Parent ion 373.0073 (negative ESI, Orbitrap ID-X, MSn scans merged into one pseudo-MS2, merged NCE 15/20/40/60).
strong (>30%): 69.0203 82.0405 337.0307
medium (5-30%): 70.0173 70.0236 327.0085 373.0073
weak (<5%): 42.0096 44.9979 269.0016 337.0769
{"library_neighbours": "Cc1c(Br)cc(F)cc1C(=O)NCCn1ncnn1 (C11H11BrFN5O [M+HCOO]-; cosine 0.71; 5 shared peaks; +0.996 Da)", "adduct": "[M+Cl]-", "formula": "C13H15BrN4O2", "fragments": "337.0307 C13H14BrN4O2-; 82.0405 C3H4N3-", "neutral_losses": "ClH (hydrogen chloride) to 337.0307", "groups": "amide, methoxy, benzene ring, aryl bromide", "smiles": "COc1cc(Br)cc(C(=O)NCCn2cnnc2C)c1"}
